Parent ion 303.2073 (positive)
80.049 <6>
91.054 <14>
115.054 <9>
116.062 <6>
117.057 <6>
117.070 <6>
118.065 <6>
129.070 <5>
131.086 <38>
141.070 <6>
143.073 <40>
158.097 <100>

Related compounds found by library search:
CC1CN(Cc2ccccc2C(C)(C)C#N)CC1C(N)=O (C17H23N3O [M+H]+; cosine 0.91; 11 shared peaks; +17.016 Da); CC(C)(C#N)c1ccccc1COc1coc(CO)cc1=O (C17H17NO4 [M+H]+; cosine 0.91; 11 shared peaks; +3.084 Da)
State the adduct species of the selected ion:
[M+H]+
Write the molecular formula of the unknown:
C18H26N2O2
Fragment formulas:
158.097 C11H12N+, 143.073 C10H9N+, 131.086 C10H11+
Characteristic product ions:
91.054 = benzyl/tropylium
Detected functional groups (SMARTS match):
methoxy, tertiary amine, nitrile, benzene ring, pyrrolidine
Compound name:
2-(2-{[(2S,4R)-4-methoxy-2-(methoxymethyl)pyrrolidin-1-yl]methyl}phenyl)-2-methylpropanenitrile
Compound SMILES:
COCC1CC(OC)CN1Cc1ccccc1C(C)(C)C#N
Instrument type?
Bruker timsTOF Pro 2
Which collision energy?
40 eV
CCS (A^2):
167.6
